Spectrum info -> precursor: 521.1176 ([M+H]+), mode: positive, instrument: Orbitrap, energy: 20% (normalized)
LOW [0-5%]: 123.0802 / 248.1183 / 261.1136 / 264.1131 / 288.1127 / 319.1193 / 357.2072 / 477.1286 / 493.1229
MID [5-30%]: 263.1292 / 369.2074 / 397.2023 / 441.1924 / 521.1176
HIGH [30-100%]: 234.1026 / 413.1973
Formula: C26H25BrN4O3. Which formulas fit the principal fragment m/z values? 441.1924 C26H25N4O3+, 413.1973 C25H25N4O2+, 397.2023 C25H25N4O+, 263.1292 C16H15N4+, 234.1026 C15H12N3+. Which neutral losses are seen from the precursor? BrH (hydrogen bromide) to 441.1924. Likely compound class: Organic acids and derivatives > Carboxylic acids and derivatives > Amino acids, peptides, and analogues. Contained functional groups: carboxylic acid; ketone; aniline nitrogen; benzene ring; pyridine. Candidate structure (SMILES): O=C(O)C(Cc1ccc(Nc2nccc3ccncc23)cc1)NC1=C(Br)C(=O)C12CCCCC2. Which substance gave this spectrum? Zaurategrast.
